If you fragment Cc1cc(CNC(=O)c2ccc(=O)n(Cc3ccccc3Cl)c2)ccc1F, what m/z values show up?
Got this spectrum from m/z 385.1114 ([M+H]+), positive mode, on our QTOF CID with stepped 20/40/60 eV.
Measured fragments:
89.040 ... 5%, 99.001 ... 3%, 122.024 ... 3% C6H4NO2+, 123.061 ... 7% C8H8F+, 125.016 ... 100%, 220.053 ... 2%, 247.069 ... 4%, 385.113 ... 23% C21H19ClFN2O2+
